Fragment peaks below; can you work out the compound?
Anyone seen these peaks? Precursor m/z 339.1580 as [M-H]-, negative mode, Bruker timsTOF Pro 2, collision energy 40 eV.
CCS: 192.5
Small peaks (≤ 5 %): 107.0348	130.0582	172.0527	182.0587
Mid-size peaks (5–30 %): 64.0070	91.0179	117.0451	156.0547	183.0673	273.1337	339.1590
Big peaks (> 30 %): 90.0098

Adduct [M-H]- -> M = 339.1580 + 1.0073 = 340.1653 Da
With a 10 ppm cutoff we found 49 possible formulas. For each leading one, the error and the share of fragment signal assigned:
C17H20N6O2 +1.5 ppm, 98%
C14H21FN6O3 -1.9 ppm, 97%
C12H21ClN10 +4.0 ppm, 88%
Result: C17H20N6O2 explains the most MS/MS signal at +1.5 ppm, RDBE 11.
Formulas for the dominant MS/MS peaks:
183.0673 C10H7N4-, loss of C7H12N2O2
90.0098 C4N3-, loss of C13H19N3O2
64.0070 C3N2-, loss of C14H19N4O2
Substructures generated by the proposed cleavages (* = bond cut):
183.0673 *c1ccc(-n2ncc(C#N)c2N)cc1
90.0098 *c1c(C#N)cnn1*
Final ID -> N#Cc1cnn(-c2ccc(C(=O)NCCN3CCOCC3)cc2)c1N | C17H20N6O2
